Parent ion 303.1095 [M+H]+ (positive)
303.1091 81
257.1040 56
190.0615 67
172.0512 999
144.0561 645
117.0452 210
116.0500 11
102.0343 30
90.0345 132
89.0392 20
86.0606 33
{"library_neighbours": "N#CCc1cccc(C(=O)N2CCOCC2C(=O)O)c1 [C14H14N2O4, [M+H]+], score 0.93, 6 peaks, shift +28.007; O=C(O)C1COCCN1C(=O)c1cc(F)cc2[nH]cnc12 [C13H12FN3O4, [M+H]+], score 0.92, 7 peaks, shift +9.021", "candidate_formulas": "C14H14N4O4 (+2.4 ppm), C10H19FO9 (+3.0 ppm), C9H14F4N4O3 (+6.7 ppm), C13H17F2N2O2P (+8.8 ppm), C9H12F2N8O2 (-9.6 ppm); 48 CHNOPSFCl formulas within 10 ppm", "formula": "C14H14N4O4", "fragments": "172.0512 C9H6N3O+; 144.0561 C8H6N3+; 90.0345 C6H4N+", "groups": "carboxylic acid; amide; benzene ring; morpholine", "name": "4-[3-(1H-1,2,4-triazol-5-yl)benzoyl]morpholine-3-carboxylic acid", "smiles": "O=C(O)C1COCCN1C(=O)c1cccc(-c2ncn[nH]2)c1", "instrument": "Bruker timsTOF Pro 2", "collision_energy": "stepped 20/40/60 eV", "ccs": "167.4"}
